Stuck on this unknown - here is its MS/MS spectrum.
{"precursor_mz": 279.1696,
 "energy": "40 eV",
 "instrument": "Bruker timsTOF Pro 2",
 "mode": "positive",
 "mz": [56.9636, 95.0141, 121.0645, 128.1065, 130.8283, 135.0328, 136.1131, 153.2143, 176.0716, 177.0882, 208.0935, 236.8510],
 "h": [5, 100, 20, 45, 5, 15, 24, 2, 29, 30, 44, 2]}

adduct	[M+H]+
neutral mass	278.1630
precursor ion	C15H23N2O3+
fragments	176.0716 C10H10NO2+; 136.1131 C9H14N+; 135.0328 C7H5NO2+; 128.1065 C7H14NO+; 121.0645 C8H9O+; 95.0141 C5H3O2+
formula	C15H22N2O3
rdbe	6
groups	amide; methoxy; tertiary amine; pyrrolidine; furan
smiles	COC1CC(CN2CCCC2)N(C(=O)c2ccco2)C1
